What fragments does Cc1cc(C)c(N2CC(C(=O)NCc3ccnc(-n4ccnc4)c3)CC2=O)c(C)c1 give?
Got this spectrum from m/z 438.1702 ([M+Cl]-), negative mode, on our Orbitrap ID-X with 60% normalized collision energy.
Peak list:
255.088	84	C13H11N4O2-
227.057	74
199.062	54	C10H7N4O-
144.056	100	C8H6N3-
